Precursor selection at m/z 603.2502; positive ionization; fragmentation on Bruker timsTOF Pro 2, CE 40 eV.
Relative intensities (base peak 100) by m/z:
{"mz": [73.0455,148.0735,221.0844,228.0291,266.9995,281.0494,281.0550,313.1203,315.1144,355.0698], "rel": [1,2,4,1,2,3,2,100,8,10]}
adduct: [2M+Na]+
formula: C12H22N2O4S
smiles: CC1CN(S(=O)(=O)N2CCCC2C)CCC1C(=O)O
